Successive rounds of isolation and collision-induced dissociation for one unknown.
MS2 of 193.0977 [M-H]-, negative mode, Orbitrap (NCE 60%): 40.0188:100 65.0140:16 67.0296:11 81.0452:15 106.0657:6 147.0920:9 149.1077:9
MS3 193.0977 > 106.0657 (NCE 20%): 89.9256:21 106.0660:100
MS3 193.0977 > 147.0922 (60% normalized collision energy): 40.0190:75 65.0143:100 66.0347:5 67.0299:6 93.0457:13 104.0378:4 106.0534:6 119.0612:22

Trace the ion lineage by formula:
C10H13N2O2- -(C3H5NO2)-> C7H8N-
C10H13N2O2- -(CH2O2)-> C9H11N2-
1. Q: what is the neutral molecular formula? C10H14N2O2
2. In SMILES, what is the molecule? C1CCCCC1c1cc(C(=O)O)n[nH]1
